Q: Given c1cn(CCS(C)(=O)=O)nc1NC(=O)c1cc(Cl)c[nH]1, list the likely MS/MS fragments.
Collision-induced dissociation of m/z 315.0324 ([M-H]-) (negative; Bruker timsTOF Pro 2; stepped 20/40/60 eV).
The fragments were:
[
{209.023, 100} C8H6ClN4O-
{99.996, 35} C4H3ClN-
{108.020, 14} C4H2N3O-
{191.013, 4} C8H4ClN4-
{315.033, 3} C11H12ClN4O3S-
{166.018, 3}
]
CCS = 179.6
